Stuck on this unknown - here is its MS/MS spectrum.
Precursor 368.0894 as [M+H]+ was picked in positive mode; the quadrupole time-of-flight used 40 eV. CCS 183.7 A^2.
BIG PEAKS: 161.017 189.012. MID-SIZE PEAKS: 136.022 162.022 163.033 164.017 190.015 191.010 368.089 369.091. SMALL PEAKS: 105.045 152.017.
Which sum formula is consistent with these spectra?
C19H17N3OS2
Structure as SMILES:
CC1CCN(C(=O)c2cnc(-c3ccccn3)s2)c2ccccc2S1
